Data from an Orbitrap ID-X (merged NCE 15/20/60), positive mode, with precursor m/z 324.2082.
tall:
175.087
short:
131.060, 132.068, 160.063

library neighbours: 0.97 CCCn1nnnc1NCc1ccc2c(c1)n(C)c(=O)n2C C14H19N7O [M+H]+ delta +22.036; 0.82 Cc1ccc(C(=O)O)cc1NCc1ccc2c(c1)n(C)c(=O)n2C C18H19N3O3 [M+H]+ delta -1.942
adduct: [M+H]+
neutral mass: 323.1998
formula: C20H25N3O
groups: secondary amine, benzene ring, imidazole
smiles: CC(CCc1ccccc1)NCc1ccc2c(c1)n(C)c(=O)n2C
